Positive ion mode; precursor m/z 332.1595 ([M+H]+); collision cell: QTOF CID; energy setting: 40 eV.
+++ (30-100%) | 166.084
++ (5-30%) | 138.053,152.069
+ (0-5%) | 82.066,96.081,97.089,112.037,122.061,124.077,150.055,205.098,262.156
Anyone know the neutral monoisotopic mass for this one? 331.1508
Which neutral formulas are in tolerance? C11H22N7O3P (+0.1 ppm), C12H21F4N3O3 (+1.0 ppm), C15H20F3N3O2 (+4.4 ppm), C10H27ClN5O3P (-5.4 ppm), C16H26ClNO4 (-8.5 ppm); 44 CHNOPSFCl formulas within 10 ppm
MolecularFormula: C15H20F3N3O2
Annotated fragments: 166.084 C7H11F3N+, 152.069 C6H9F3N+, 150.055 C8H8NO2+, 138.053 C5H7F3N+
Unsaturation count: 6
Any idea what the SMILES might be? COc1cc(C(=O)NC2CCC(C(F)(F)F)N(C)C2)cc(C)n1
